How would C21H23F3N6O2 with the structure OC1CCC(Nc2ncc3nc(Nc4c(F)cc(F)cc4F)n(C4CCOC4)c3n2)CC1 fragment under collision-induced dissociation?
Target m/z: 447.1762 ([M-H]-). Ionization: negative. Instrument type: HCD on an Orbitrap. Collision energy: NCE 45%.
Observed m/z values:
30-100% | 139.088 217.033 302.085 357.126
5-30% | 67.030 121.077 232.043 259.054 [C11H5F2N6-] 287.074 427.168 [C21H21F2N6O2-]
0-5% | 231.036 258.046 329.096 356.123 397.158 [C20H19F2N6O-] 447.174 [C21H22F3N6O2-]
